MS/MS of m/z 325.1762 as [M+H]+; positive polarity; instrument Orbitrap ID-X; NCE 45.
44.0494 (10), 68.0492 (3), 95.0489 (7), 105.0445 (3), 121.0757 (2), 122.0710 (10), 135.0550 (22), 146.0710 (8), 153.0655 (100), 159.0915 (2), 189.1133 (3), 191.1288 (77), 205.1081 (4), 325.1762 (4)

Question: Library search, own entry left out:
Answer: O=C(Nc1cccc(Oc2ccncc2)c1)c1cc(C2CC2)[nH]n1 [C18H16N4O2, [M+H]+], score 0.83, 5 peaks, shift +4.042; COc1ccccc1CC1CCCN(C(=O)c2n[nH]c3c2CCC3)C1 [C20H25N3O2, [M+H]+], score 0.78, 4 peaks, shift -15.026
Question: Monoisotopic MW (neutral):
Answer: 324.1699
Question: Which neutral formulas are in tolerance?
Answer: C9H24N8O3S (-0.9 ppm), C12H20F4N6 (+1.1 ppm), C17H20N6O (-2.9 ppm), C9H22ClFN10 (-3.8 ppm), C10H25N6O4P (+4.4 ppm); 19 CHNOPSFCl formulas within 5 ppm
Question: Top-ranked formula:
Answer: C17H20N6O
Question: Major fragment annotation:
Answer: 191.1288 C10H15N4+; 135.0550 C7H7N2O+; 122.0710 C6H8N3+
Question: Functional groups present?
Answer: amide; pyrrolidine; pyrazole; pyrimidine
Question: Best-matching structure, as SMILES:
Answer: C1C2CN(C(=O)c3cc(C4CC4)[nH]n3)CC2CN1c1ncccn1
